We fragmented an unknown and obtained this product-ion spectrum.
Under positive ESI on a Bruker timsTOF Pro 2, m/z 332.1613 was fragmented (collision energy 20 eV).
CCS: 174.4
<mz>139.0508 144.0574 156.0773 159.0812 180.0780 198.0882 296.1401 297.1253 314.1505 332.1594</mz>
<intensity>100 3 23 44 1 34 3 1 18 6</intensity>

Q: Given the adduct [M+H]+, what is the neutral mass? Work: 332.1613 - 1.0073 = 331.1540 Da.
For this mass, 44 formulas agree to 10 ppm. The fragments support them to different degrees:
C17H21N3O4 +2.5 ppm, 98%
C11H22N7O3P +5.6 ppm, 100%
C10H18FN9O3 +7.1 ppm, 98%
Equal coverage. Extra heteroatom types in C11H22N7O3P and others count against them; C17H21N3O4 stands (+2.5 ppm, RDBE 9).
Sub-formulas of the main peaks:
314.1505 C17H20N3O3+, loss of water (H2O)
296.1401 C17H18N3O2+, loss of two waters (H4O2)
198.0882 C8H12N3O3+, loss of C9H10O
159.0812 C11H11O+, loss of C6H11N3O3
156.0773 C6H10N3O2+, loss of C11H12O2
144.0574 C8H6N3+, loss of C9H16O4
139.0508 C6H7N2O2+, loss of C11H15NO2
Proposed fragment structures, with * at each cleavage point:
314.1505 *C1CC(c2cccc(OC)c2)N(C(=O)c2cc(OC)n(C)n2)C1
198.0882 *C(O)CN(*)C(=O)c1cc(OC)n(C)n1
156.0773 *N(*)C(=O)c1cc(OC)n(C)n1
139.0508 *C(=O)c1cc(OC)n(C)n1
Confirmed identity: 1-(5-methoxy-1-methyl-1H-pyrazole-3-carbonyl)-5-(3-methoxyphenyl)pyrrolidin-3-ol, C17H21N3O4, COc1cccc(C2CC(O)CN2C(=O)c2cc(OC)n(C)n2)c1
